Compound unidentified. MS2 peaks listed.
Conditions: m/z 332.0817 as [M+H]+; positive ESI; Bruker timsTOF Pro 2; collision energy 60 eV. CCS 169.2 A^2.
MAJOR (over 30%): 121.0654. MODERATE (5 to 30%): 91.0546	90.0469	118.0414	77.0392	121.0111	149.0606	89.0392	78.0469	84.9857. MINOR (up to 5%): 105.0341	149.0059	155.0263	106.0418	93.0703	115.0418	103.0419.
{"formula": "C14H13N5O3S", "name": "methyl 4-[({7-hydroxy-6-methyl-[1,2,4]triazolo[4,3-b][1,2,4]triazin-3-yl}sulfanyl)methyl]benzoate", "smiles": "COC(=O)c1ccc(CSc2nnc3nc(O)c(C)nn23)cc1"}
